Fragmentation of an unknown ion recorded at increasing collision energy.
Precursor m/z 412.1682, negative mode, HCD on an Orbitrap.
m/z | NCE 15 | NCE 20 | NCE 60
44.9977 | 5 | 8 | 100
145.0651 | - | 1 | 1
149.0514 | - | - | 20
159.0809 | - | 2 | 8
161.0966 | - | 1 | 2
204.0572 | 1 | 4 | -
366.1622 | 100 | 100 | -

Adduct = [M+HCOO]-
Formula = C21H22FN3O2
Smiles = Cn1c(CNC(=O)C2(c3ccccc3)CCOCC2)nc2cc(F)ccc21
Name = N-[(5-fluoro-1-methyl-1H-1,3-benzodiazol-2-yl)methyl]-4-phenyloxane-4-carboxamide
